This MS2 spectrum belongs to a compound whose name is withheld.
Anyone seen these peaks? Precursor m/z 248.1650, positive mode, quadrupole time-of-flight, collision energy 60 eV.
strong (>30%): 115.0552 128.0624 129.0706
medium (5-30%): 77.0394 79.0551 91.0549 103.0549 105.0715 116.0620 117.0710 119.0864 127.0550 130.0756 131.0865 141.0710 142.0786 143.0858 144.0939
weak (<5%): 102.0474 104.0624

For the [M+H]+ case the neutral comes to 248.1650 - 1.0073 = 247.1577 Da.
There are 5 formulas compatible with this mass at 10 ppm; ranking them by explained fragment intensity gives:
C15H21NO2 +2.0 ppm, 89%
C8H18FN7O +8.2 ppm, 86%
C12H22FNO3 -2.6 ppm, 3%
C8H21N7S -0.8 ppm, 2%
The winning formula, C15H21NO2, shows a +2.0 ppm deviation and RDBE 6.
Here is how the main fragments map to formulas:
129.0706 C10H9+, loss of C5H13NO2
128.0624 C10H8+, loss of C5H14NO2
119.0864 C9H11+, loss of C6H11NO2
115.0552 C9H7+, loss of C6H15NO2
91.0549 C7H7+, loss of C8H15NO2; benzyl/tropylium
Candidate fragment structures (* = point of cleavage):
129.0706 *CC(*)c1ccc(C)c(C)c1
119.0864 *C(*)c1ccc(C)c(C)c1
115.0552 *C(*)c1ccc(C)c(C)c1
Final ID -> Cc1ccc(C2CCCN2CCC(=O)O)cc1C | C15H21NO2
